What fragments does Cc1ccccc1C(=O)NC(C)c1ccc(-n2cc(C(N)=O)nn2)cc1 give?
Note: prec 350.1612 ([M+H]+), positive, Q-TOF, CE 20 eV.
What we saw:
+++ > 30 %: [120.0826 [C8H10N+], 136.0748, 144.0828 [C10H10N+], 187.0877, 188.0908, 215.0928 [C11H11N4O+], 350.1643 [C19H20N5O2+]]
CCS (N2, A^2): 213.2
